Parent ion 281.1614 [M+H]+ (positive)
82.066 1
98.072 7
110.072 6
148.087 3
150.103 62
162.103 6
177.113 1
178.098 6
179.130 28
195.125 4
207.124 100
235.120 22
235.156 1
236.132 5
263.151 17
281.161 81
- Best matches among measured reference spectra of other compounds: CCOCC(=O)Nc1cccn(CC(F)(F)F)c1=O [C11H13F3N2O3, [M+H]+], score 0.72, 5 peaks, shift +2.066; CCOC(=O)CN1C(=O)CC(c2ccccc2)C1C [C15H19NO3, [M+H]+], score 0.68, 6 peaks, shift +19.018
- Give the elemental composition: C13H20N4O3
- Annotated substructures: amide, lactam, pyrazole
- What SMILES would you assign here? CCOCC(=O)NC1CCCN(c2ccn(C)n2)C1=O
- State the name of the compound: 2-ethoxy-N-[1-(1-methyl-1H-pyrazol-3-yl)-2-oxopiperidin-3-yl]acetamide
- Instrument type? Bruker timsTOF Pro 2
- Energy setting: 20 eV
- Collision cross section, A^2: 166.8
